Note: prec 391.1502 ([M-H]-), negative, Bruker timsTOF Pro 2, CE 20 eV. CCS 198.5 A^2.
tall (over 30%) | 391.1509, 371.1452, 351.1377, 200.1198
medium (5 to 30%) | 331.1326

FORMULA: C18H19F3N6O
FRAGMENTS: 371.1452 C18H17F2N6O-, 351.1377 C18H16FN6O-, 331.1326 C18H15N6O-, 200.1198 C12H14N3-
NEUTRAL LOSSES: FH (hydrogen fluoride) to 371.1452
SMILES: O=C(Nc1cnn(CC(F)(F)F)c1)N1CCC(c2c[nH]c3ncccc23)CC1
NAME: 4-{1H-pyrrolo[2,3-b]pyridin-3-yl}-N-[1-(2,2,2-trifluoroethyl)-1H-pyrazol-4-yl]piperidine-1-carboxamide
